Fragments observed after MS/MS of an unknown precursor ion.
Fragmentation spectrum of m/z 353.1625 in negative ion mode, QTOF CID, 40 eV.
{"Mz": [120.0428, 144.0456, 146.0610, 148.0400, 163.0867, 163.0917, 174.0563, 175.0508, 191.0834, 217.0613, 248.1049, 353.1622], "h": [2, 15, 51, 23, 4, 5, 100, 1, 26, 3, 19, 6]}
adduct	[M-H]-
precursor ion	C19H21N4O3-
fragments	248.1049 C12H14N3O3-; 191.0834 C10H11N2O2-; 174.0563 C10H8NO2-; 148.0400 C8H6NO2-; 146.0610 C9H8NO-
formula	C19H22N4O3
groups	lactam; urea; benzene ring; pyridine
smiles	Cc1ccc(CN(C)C(=O)NC(C)c2ccc3c(c2)NC(=O)CO3)nc1
